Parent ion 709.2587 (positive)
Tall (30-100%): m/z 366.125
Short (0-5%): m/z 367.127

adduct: [2M+Na]+
formula: C18H21N3O2S
instrument: Bruker timsTOF Pro 2
collision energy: 40 eV
ccs: 292.6
